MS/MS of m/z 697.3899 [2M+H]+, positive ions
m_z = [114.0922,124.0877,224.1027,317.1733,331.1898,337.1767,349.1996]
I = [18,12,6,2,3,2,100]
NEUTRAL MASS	348.1910
FORMULA	C16H24N6O3
PRECURSOR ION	C32H49N12O6+
FRAGMENTS	224.1027 C10H14N3O3+; 124.0877 C6H10N3+; 114.0922 C6H12NO+
SMILES	CCn1nc(C)c(CNC(=O)c2coc(CN3CCC(OC)C3)n2)n1
INSTRUMENT	Bruker timsTOF Pro 2
COLLISION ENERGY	40 eV
CCS	249.6
